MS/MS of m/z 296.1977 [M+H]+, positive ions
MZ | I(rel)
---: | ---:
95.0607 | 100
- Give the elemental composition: C15H25N3O3
- Putative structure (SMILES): CCOCC1CCCCN1C(=O)COCc1ccnn1C
- Instrument: Bruker timsTOF Pro 2
- Energy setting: 20/40/60 eV combined
- Collision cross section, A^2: 171.8
